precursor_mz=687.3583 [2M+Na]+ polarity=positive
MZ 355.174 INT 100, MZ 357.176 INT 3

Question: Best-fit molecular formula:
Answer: C17H24N4O3
Question: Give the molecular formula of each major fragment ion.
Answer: 355.174 C17H24N4NaO3+
Question: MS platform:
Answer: Bruker timsTOF Pro 2
Question: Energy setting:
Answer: stepped 20/40/60 eV
Question: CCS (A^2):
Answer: 265.5
